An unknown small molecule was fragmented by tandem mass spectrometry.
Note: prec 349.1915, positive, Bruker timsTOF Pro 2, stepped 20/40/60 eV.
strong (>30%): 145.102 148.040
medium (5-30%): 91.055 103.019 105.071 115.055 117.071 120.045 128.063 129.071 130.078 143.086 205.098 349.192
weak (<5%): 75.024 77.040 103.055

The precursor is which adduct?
[M+H]+
Suggest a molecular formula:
C22H24N2O2
2D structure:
Cc1ccccc1C1CC(N(C(=O)c2ccc(C(N)=O)cc2)C2CC2)C1
Name:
N1-cyclopropyl-N1-[3-(2-methylphenyl)cyclobutyl]benzene-1,4-dicarboxamide
